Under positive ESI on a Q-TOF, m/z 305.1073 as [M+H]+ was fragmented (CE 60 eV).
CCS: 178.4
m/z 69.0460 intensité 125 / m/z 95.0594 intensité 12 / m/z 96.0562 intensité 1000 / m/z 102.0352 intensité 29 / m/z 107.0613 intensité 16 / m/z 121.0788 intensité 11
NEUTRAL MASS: 304.0994
CANDIDATE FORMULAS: C14H16N4O2S (+2.1 ppm), C13H18ClFN2O3 (+3.4 ppm), C13H20O6S (+6.5 ppm), C16H14F2N2O2 (-7.6 ppm); 51 CHNOPSFCl formulas within 10 ppm
FORMULA: C14H16N4O2S
SMILES: CC(C)CN(c1cn[nH]c1)S(=O)(=O)c1cccc(C#N)c1
